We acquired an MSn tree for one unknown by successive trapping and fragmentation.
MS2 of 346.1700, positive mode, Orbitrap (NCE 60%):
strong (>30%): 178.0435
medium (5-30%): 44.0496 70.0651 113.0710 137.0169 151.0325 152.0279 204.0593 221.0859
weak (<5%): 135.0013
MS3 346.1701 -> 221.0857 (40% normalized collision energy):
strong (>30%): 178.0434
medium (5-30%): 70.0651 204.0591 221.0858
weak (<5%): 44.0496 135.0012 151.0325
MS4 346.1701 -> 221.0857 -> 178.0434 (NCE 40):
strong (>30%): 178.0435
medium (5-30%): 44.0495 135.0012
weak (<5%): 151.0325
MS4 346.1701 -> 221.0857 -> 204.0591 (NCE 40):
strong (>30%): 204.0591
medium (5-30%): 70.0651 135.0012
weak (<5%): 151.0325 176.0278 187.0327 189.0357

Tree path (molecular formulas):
C17H24N5OS+ -(C7H11NO)-> C10H13N4S+ -(C2H5N)-> C8H8N3S+
C17H24N5OS+ -(C7H11NO)-> C10H13N4S+ -(H3N)-> C10H10N3S+
Q: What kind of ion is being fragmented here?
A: [M+H]+
Q: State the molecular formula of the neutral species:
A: C17H23N5OS
Q: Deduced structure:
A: O=C(NC1CCCCC1)N1CCN(c2ncnc3sccc23)CC1
Q: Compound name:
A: N-cyclohexyl-4-{thieno[2,3-d]pyrimidin-4-yl}piperazine-1-carboxamide
